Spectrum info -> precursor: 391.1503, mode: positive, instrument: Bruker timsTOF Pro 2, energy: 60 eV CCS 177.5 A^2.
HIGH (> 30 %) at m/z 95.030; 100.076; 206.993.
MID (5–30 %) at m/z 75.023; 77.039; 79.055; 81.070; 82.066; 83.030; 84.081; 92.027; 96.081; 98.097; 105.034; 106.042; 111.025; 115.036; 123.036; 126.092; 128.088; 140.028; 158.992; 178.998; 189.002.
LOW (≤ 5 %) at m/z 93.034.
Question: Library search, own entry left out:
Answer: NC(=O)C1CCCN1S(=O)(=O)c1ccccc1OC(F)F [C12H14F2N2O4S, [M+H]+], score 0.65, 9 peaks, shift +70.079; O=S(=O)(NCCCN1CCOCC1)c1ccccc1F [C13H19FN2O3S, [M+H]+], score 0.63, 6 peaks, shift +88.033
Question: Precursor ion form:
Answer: [M+H]+
Question: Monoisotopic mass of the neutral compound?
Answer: 390.1425
Question: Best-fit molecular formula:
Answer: C17H24F2N2O4S
Question: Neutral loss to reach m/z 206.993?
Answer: C10H20N2O
Question: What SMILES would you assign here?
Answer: O=S(=O)(c1ccccc1OC(F)F)N1CCCCC1CN1CCOCC1
